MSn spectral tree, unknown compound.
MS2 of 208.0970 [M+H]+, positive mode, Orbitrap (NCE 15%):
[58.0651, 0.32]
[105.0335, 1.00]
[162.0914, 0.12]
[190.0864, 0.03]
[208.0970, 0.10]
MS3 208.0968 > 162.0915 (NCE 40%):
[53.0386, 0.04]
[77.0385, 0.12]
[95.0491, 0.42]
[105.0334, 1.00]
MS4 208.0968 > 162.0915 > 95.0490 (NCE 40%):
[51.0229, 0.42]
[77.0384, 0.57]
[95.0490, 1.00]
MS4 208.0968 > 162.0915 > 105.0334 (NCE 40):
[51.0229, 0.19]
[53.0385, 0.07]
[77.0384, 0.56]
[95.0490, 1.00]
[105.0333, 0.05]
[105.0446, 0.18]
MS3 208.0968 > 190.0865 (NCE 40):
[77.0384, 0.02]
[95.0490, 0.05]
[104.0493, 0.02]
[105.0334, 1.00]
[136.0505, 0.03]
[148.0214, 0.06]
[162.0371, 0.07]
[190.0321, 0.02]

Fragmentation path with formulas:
C11H14NO3+ -(CH2O2)-> C10H12NO+ -(C3H7N)-> C7H5O+
C11H14NO3+ -(H2O)-> C11H12NO2+
FORMULA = C11H13NO3
SMILES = c1ccccc1C(=O)NC(C)(C)C(=O)O
NAME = N-benzoyl-2-methylalanine
